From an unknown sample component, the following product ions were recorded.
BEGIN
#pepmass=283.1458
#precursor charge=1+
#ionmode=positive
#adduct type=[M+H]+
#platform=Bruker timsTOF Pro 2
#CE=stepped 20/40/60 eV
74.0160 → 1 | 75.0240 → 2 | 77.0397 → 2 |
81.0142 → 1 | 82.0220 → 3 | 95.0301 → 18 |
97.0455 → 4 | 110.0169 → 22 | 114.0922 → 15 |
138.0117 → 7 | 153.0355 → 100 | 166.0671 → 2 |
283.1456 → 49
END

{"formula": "C14H19FN2O3", "smiles": "COc1ccc(F)cc1C(=O)NCC1CN(C)CCO1", "name": "5-fluoro-2-methoxy-N-[(4-methylmorpholin-2-yl)methyl]benzamide"}
